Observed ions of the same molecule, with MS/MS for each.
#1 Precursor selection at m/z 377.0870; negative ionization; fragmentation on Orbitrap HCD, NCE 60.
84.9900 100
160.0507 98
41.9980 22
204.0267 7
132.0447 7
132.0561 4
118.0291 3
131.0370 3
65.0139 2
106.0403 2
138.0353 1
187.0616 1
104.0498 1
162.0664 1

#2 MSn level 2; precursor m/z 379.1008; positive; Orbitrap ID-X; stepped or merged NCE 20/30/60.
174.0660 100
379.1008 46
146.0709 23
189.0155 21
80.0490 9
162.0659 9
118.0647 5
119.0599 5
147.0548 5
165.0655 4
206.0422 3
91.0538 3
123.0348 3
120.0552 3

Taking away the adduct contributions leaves 378.0943 from 377.0870 as [M-H]-; 378.0935 from 379.1008 as [M+H]+.
formula: C17H13F3N4O3
fragments: from the [M-H]- precursor, 132.0561 C7H6N3-, 84.9900 CF3O-, 41.9980 CNO-
smiles: O=C(c1cccc(OC(F)(F)F)c1)N1CCc2nc3cc[nH]n3c(=O)c2C1
